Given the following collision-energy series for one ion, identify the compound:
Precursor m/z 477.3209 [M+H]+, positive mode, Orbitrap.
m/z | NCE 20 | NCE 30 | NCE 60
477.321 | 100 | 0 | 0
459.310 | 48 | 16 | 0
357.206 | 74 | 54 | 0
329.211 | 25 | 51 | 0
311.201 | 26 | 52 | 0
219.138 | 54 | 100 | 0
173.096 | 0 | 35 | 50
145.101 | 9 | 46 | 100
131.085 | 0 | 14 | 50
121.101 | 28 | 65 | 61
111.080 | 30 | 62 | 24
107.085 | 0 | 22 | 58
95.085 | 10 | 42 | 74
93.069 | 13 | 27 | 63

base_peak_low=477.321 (C28H45O6+); base_peak_high=145.101 (C11H13+)
- Which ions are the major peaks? 459.310 C28H43O5+, 357.206 C22H29O4+, 329.211 C21H29O3+, 311.201 C21H27O2+, 219.138 C14H19O2+, 173.096 C12H13O+, 145.101 C11H13+, 131.085 C10H11+
- Provide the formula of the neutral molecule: C28H44O6
- Compound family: Steroids and steroid derivatives / Bile acids, alcohols and derivatives
- Proposed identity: Ergosta-7,24(28)-dien-6-one, 2,3,14,20,22-pentahydroxy-, (2beta,3beta,5beta,22R)-
- Give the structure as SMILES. C=C(CC(O)C(C)(O)C1CCC2(O)C3=CC(=O)C4CC(O)C(O)CC4(C)C3CCC12C)C(C)C
- Which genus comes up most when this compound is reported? Polyporus
